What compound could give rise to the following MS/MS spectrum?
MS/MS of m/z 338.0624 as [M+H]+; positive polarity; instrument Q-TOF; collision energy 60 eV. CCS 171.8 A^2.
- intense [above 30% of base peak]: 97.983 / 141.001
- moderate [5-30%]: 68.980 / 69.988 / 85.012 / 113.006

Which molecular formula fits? C16H16ClNO3S. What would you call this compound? 5-chloro-8-methoxy-1-(4-methoxythiophene-2-carbonyl)-1,2,3,4-tetrahydroquinoline. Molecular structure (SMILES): COc1csc(C(=O)N2CCCc3c(Cl)ccc(OC)c32)c1.
